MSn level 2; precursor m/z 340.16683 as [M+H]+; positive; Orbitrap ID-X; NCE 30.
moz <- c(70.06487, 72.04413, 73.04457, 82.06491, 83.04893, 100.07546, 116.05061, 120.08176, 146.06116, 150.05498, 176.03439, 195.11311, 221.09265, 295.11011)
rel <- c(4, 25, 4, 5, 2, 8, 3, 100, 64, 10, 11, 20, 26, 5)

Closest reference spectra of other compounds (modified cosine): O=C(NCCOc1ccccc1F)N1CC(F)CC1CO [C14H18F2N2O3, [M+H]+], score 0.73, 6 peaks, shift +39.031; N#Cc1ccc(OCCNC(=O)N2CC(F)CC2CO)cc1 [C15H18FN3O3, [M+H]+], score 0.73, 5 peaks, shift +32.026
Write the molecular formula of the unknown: C16H22FN3O4
Structure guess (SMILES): COc1cc(C(=O)N(C)C)ccc1NC(=O)N1CCC(F)(CO)C1
